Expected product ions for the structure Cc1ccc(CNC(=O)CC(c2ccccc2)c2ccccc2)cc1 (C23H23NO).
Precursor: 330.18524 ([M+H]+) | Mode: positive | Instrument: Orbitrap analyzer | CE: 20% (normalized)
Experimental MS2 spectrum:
intense (> 30 %)	105.06964; 167.08540; 330.18521
moderate (5–30 %)	209.09610
faint (≤ 5 %)	106.06493
